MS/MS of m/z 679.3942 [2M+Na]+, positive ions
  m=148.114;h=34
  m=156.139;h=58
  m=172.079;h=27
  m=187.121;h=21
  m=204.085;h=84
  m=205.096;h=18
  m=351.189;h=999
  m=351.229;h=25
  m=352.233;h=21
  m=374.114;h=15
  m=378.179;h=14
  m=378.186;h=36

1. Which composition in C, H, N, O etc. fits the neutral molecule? C17H24N6O
2. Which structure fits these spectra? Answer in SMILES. N(CCC)c1ccc(CNC(=O)NC2CCCn3ncnc32)cc1
3. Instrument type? Bruker timsTOF Pro 2
4. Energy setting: stepped 20/40/60 eV
